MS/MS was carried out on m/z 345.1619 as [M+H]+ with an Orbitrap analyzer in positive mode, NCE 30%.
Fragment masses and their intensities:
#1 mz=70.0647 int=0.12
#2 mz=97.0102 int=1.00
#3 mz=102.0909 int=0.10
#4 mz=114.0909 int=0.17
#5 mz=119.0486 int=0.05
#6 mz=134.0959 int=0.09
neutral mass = 344.1558
formula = C19H24N2O2S
fragments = 114.0909 C6H12NO+, 97.0102 C5H5S+, 70.0647 C4H8N+
smiles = Cc1ccc(NC(=O)N(Cc2cccs2)C2CCOCC2)cc1C
